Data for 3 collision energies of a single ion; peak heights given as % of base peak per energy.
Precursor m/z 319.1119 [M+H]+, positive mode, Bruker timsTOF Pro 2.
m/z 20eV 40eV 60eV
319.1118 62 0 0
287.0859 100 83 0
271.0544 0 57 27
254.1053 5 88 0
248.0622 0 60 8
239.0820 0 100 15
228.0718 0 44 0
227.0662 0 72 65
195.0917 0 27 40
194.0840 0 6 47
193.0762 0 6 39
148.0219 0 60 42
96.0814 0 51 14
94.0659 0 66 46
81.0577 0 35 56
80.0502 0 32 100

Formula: C16H18N2O3S
Smiles: c1(C(C)C)nc(C=Cc2cc(COC)cs2)ncc1C(=O)O
